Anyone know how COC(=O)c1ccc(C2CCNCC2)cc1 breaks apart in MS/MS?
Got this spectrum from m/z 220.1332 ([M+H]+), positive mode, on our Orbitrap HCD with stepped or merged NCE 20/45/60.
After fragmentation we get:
major, 30-100%: 220.1334
moderate, 5-30%: 56.0493, 84.0805
minor, 0-5%: 55.0542, 91.0542
